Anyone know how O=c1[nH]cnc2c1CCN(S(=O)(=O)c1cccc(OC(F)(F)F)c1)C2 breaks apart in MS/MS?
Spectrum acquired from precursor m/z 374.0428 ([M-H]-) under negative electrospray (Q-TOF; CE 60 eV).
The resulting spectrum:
Ion m/z	84.9911	90.0353	105.0454	121.0402	146.0362	148.0514	224.9844	239.9954
rel. int.	100	11	3	14	2	9	4	4
ann	CF3O-	-	C6H5N2-	C6H5N2O-	-	C7H6N3O-	C7H4F3O3S-	C7H5F3NO3S-
